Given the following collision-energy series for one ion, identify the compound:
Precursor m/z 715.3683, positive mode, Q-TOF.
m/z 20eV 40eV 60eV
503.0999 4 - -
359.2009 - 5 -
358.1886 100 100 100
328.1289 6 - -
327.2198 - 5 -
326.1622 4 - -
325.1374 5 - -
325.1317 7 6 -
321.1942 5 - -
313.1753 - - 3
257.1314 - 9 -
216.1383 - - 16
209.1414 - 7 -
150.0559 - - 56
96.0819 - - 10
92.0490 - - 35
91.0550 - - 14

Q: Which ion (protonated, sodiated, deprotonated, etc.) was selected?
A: [2M+H]+
Q: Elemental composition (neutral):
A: C18H23N5O3
Q: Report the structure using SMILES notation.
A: COc1cncc(C(=O)N2CCC(c3cc(O)nc(N(C)C)n3)C2)c1C
Q: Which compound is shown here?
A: 2-(dimethylamino)-6-[1-(5-methoxy-4-methylpyridine-3-carbonyl)pyrrolidin-3-yl]pyrimidin-4-ol
